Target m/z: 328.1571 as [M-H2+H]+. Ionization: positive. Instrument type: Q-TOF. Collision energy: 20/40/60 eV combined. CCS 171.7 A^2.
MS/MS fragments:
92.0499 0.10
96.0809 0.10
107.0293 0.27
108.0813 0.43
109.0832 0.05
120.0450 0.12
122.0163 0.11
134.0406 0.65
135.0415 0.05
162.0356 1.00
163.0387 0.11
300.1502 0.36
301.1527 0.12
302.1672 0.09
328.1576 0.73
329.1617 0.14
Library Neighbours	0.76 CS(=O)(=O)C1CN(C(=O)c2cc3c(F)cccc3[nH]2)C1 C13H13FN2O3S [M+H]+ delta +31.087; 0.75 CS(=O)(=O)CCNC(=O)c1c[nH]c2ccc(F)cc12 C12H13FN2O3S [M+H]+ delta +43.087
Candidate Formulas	C17H20FN5O (+0.9 ppm), C20H19N5 (+4.3 ppm), C16H24FNO5 (+4.9 ppm), C14H26F3NO2S (+5.6 ppm); 35 CHNOPSFCl formulas within 10 ppm
Formula	C17H20FN5O
Fragments	162.0356 C9H5FNO+; 134.0406 C8H5FN+; 108.0813 C7H10N+; 107.0293 C7H4F+; 96.0809 C6H10N+; 92.0499 C6H6N+
Smiles	n1ccn(-c2ccc(F)c(C(=O)N3CC4CN(C)CC4(C)C3)c2)n1
